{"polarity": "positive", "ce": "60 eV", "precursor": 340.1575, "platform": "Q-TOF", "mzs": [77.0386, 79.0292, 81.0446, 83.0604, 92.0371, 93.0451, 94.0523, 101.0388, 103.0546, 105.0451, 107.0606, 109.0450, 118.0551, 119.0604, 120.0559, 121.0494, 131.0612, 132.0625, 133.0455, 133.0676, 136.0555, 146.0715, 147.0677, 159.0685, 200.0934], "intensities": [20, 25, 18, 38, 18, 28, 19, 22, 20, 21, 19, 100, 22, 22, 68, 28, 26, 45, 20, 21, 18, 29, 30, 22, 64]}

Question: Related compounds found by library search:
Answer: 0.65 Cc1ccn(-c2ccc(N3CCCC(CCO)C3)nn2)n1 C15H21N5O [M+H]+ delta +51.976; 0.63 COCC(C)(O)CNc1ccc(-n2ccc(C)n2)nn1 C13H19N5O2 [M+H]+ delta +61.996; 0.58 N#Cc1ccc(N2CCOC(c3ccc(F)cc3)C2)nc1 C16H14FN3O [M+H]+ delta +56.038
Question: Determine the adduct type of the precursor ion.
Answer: [M+H]+
Question: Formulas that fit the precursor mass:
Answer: C18H18FN5O (+2.0 ppm), C10H19F6N5O (+2.5 ppm), C13H18F5N5 (+5.9 ppm), C14H27Cl2N3O2 (+6.5 ppm), C12H23ClFN5O3 (+8.5 ppm); 43 CHNOPSFCl formulas within 10 ppm
Question: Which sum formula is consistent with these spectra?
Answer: C18H18FN5O
Question: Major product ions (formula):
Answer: 200.0934 C10H10N5+; 146.0715 C8H8N3+; 120.0559 C6H6N3+; 109.0450 C7H6F+; 83.0604 C4H7N2+
Question: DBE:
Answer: 12
Question: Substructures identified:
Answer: benzene ring; morpholine; pyrazole; aryl fluoride
Question: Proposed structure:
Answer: Cc1ccn(-c2ccc(N3CCOC(c4cccc(F)c4)C3)nn2)n1
